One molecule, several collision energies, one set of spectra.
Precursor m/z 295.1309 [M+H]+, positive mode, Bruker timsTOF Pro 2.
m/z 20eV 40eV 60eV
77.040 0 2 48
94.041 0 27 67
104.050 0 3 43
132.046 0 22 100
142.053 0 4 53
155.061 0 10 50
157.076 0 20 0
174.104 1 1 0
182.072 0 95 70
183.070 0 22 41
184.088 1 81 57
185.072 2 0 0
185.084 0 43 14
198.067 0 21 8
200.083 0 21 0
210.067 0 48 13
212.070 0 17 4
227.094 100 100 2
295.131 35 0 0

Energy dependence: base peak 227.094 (C12H11N4O+) at low CE -> 132.046 (C8H6NO+) at high CE.
1. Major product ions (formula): 227.094 C12H11N4O+; 212.070 C11H8N4O+; 210.067 C12H8N3O+; 200.083 C11H10N3O+; 198.067 C11H8N3O+; 185.084 C10H9N4+; 184.088 C11H10N3+; 182.072 C11H8N3+
2. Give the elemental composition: C15H14N6O
3. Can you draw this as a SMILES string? Nc1nccnc1C(=O)Nc1cccc(Cn2ccnc2)c1
